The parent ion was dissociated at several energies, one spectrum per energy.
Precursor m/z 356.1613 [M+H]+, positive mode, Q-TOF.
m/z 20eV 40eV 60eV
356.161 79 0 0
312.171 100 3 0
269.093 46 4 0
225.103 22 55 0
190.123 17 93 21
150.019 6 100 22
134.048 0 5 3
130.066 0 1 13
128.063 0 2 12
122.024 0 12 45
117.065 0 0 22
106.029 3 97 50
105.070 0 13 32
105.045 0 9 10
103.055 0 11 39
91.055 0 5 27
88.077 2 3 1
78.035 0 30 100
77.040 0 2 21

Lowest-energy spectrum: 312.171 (C18H22N3O2+) on top. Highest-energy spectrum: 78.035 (C5H4N+) on top.
1. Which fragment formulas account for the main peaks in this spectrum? 312.171 C18H22N3O2+; 269.093 C15H13N2O3+; 225.103 C14H13N2O+; 190.123 C12H16NO+; 150.019 C7H4NO3+; 130.066 C9H8N+; 128.063 C10H8+; 122.024 C6H4NO2+
2. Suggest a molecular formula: C19H21N3O4
3. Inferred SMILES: O=C(NC(CN1CCOCC1)c1ccccc1)c1ccc(C(=O)O)nc1
